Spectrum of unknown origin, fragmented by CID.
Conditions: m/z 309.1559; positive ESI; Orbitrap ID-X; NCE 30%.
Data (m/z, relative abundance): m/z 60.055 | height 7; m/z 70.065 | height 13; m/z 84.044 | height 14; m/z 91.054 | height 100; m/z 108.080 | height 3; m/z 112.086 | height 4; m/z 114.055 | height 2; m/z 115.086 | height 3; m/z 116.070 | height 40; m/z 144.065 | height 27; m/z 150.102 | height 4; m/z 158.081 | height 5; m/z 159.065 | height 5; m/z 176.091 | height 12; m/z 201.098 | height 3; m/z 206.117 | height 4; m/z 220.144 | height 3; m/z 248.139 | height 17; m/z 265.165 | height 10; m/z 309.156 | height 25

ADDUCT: [M+H]+
NEUTRAL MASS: 308.1485
PRECURSOR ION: C14H21N4O4+
FRAGMENTS: 248.139 C13H18N3O2+; 144.065 C6H10NO3+; 116.070 C5H10NO2+; 91.054 C7H7+; 84.044 C4H6NO+
DIAGNOSTIC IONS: 91.054 = benzyl/tropylium
FORMULA: C14H20N4O4
RDBE: 7
CLASS: Benzyloxycarbonyls
GROUPS: carboxylic acid; carbamate; guanidine; benzene ring
NAME: (2S)-5-carbamimidamido-2-(phenylmethoxycarbonylamino)pentanoic acid
SMILES: NC(N)=NCCCC(NC(=O)OCc1ccccc1)C(=O)O
